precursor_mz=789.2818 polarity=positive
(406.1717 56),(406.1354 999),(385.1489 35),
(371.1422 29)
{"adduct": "[2M+Na]+", "neutral_mass": "383.1457", "formula": "C18H20F3N3O3", "rdbe": "9", "instrument": "Bruker timsTOF Pro 2", "collision_energy": "20/40/60 eV combined", "ccs": "261.8"}
